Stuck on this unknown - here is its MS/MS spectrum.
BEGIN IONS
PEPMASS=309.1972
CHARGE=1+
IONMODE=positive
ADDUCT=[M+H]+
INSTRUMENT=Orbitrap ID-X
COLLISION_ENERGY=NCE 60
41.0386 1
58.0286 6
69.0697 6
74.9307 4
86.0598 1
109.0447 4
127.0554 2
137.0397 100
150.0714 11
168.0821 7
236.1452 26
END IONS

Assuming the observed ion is [M+H]+, M is 309.1972 - 1.0073 = 308.1899 Da.
With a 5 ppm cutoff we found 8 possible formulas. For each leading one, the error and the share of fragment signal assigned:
C17H25FN2O2 -0.3 ppm, 97%
C12H26ClFN6 +2.5 ppm, 83%
C14H26F2N2O3 -4.0 ppm, 24%
C10H22F2N8O +4.7 ppm, 26%
C17H25FN2O2 explains m/z 58.0286 as C2H4NO+, a fragment for which C12H26ClFN6 has no subformula.
Consensus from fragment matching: C17H25FN2O2 (-0.3 ppm error, RDBE 6).
Proposed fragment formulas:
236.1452 C14H19FNO+, loss of C3H7NO
168.0821 C9H11FNO+, loss of C8H15NO
150.0714 C9H9FN+, loss of C8H17NO2
137.0397 C8H6FO+, loss of C9H20N2O
109.0447 C7H6F+, loss of C10H20N2O2; fluorobenzyl
69.0697 C5H9+, loss of C12H17FN2O2
58.0286 C2H4NO+, loss of C15H22FNO
Answer: CCR2 antagonist 3; C17H25FN2O2; Cc1cc(C(=O)N(C)C(CN2CC(O)C2)C(C)C)ccc1F
State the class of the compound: Benzenoids > Benzene and substituted derivatives > Toluenes
